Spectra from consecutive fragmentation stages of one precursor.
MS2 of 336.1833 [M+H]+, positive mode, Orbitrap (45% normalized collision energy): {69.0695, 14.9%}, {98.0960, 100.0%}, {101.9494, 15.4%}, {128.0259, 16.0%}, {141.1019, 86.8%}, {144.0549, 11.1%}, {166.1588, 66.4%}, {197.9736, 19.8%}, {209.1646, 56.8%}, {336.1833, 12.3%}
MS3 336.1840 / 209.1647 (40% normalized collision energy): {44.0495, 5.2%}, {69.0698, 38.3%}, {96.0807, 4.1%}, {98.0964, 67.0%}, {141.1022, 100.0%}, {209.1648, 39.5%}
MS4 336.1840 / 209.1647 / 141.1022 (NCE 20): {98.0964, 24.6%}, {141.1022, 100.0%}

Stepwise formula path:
C18H27ClN3O+, minus C6H6ClN gives C12H21N2O+, minus C5H8 gives C7H13N2O+
{"formula": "C18H26ClN3O", "smiles": "O=C(NCC1CCN(C2CCCC2)CC1)Nc1ccccc1Cl"}
